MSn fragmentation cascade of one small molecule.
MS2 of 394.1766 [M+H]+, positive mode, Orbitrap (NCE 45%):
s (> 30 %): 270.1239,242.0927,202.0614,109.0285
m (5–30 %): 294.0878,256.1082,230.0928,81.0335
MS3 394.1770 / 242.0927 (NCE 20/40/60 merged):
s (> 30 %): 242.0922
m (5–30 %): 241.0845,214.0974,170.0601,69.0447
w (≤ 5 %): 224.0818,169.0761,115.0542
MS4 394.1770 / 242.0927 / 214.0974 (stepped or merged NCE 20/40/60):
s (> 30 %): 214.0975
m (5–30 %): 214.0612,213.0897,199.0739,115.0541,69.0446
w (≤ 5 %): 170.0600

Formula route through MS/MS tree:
C22H24N3O4+, minus C9H12O2 gives C13H12N3O2+, minus CO gives C12H12N3O+
From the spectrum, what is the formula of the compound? C22H23N3O4
Identify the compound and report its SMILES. C=C(C)COc1ccc(-c2nc(N)ncc2Oc2ccccc2OCC)c(O)c1
